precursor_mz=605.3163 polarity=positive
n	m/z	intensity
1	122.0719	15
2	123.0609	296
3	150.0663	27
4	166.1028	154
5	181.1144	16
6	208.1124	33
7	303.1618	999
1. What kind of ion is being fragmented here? [2M+H]+
2. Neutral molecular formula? C16H19FN4O
3. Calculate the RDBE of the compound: 9
4. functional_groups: amide, benzene ring, aryl fluoride
5. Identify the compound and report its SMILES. Cc1ccc(F)cc1CN(C)C(=O)C1CCc2nncn2C1
6. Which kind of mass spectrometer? Bruker timsTOF Pro 2
7. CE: 60 eV
8. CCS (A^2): 242.4
